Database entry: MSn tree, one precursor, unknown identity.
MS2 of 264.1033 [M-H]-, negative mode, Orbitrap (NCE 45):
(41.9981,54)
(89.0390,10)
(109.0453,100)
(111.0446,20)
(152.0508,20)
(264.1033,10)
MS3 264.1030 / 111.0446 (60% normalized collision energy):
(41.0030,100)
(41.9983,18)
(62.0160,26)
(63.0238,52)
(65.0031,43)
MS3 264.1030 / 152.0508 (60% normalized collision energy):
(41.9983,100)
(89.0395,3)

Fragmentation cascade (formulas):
C14H15FNO3-, minus C8H8FNO gives C6H7O2-
Chemical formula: C14H16FNO3. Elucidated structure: Cc1ccc(F)cc1C(=O)NC1CCC(C(=O)O)C1.
